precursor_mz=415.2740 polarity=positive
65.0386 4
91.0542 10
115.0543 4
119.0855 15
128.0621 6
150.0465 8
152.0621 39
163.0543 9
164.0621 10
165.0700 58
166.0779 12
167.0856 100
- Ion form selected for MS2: [M+H]+
- Elemental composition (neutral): C28H34N2O
- Formula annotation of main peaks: 167.0856 C13H11+, 166.0779 C13H10+, 165.0700 C13H9+, 119.0855 C9H11+, 91.0542 C7H7+
- Do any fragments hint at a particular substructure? 91.0542 = benzyl/tropylium
- Double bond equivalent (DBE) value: 13
- Groups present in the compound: tertiary amine, benzene ring, piperazine
- Canonical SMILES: c1ccc(CCCN2CCN(CCOC(c3ccccc3)c3ccccc3)CC2)cc1
- Instrument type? Orbitrap ID-X, MSn scans merged into one pseudo-MS2
- CE: merged NCE 20/30/40/60
